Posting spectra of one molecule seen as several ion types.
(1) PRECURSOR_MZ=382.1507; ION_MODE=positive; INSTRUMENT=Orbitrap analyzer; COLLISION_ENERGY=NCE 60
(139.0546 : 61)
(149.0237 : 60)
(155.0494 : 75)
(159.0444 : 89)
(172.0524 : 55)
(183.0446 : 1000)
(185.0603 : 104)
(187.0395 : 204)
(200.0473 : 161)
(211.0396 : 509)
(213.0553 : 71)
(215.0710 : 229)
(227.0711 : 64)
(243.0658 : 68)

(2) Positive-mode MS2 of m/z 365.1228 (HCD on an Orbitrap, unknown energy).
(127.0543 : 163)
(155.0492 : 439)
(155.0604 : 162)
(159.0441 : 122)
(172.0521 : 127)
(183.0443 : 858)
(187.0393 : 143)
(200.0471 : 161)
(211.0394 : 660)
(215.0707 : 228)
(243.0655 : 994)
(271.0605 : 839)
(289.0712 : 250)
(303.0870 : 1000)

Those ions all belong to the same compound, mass 364.1169 from 382.1507 as [M+NH4]+, 364.1155 from 365.1228 as [M+H]+.
Question: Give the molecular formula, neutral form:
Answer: C18H20O8
Question: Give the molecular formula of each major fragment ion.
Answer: from the [M+NH4]+ precursor, 215.0710 C13H11O3+; 211.0396 C13H7O3+; 200.0473 C12H8O3+; 187.0395 C11H7O3+; 183.0446 C12H7O2+
Question: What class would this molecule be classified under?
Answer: Benzenoids > Indanes > Indanones
Question: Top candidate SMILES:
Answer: COC(=O)CC1CC2(C(=O)c3c(O)cccc3C2(O)C(=O)OC)C(C)O1
